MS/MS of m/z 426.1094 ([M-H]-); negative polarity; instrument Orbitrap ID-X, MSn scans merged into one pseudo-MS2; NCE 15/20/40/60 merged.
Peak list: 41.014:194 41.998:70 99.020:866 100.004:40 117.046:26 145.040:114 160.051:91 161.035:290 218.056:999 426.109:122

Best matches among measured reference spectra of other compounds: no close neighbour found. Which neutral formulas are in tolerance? C24H17N3O5 (-0.3 ppm), C14H27Cl2F3N3O2P (-0.8 ppm), C14H28Cl2FNO8 (-2.2 ppm), C17H23ClN5O4P (-2.2 ppm), C25H21N3S2 (-2.4 ppm); 114 CHNOPSFCl formulas within 5 ppm. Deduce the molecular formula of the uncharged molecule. C24H17N3O5. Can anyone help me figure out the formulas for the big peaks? 218.056 C10H8N3O3-, 160.051 C8H6N3O-, 145.040 C8H5N2O-, 41.998 CNO-, 41.014 CHN2-. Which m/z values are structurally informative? 41.998 = cyanate. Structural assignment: O=C(COC(=O)Cc1coc2ccc3ccccc3c12)Nc1nnc(-c2ccccc2)o1. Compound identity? LtaS-IN-1.
